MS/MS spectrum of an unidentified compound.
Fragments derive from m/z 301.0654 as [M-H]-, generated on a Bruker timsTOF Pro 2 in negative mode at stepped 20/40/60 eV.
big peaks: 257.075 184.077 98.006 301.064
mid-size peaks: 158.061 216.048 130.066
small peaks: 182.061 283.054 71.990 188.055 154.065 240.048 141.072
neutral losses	H2O (water) to 283.054, CO2 (carbon dioxide) to 257.075
formula	C15H14N2O3S
groups	carboxylic acid, amide, benzene ring
smiles	Cc1nscc1C(=O)N1Cc2ccccc2CC1C(=O)O
name	2-(3-methyl-1,2-thiazole-4-carbonyl)-1,2,3,4-tetrahydroisoquinoline-3-carboxylic acid
